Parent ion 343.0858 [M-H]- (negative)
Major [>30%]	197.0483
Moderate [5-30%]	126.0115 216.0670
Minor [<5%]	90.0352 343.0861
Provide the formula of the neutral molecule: C18H17ClN2O3
Which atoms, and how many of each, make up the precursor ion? C18H16ClN2O3-
Determine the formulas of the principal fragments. 216.0670 C12H10NO3-; 197.0483 C9H10ClN2O-; 126.0115 C6H5ClN-
What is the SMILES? CN(CC(=O)Nc1ccccc1Cl)C(=O)C1COc2ccccc21
Which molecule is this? N-(2-chlorophenyl)-2-[1-(2,3-dihydro-1-benzofuran-3-yl)-N-methylformamido]acetamide
Instrument: Bruker timsTOF Pro 2
CE: stepped 20/40/60 eV
CCS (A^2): 181.4
